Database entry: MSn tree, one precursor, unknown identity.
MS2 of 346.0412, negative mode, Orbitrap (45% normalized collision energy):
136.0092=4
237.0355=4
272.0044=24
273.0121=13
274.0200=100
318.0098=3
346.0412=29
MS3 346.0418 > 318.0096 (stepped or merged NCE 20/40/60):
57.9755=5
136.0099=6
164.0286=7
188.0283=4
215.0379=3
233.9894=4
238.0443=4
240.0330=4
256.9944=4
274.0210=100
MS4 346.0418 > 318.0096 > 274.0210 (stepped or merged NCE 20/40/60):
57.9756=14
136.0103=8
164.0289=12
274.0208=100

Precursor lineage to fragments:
C16H13ClN3O2S- -(C2H4)-> C14H9ClN3O2S- -(CO2)-> C13H9ClN3S-
Adduct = [M-H]-
Formula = C16H14ClN3O2S
Smiles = CCOC(=O)c1sc2ncnc(Nc3ccc(Cl)cc3)c2c1C
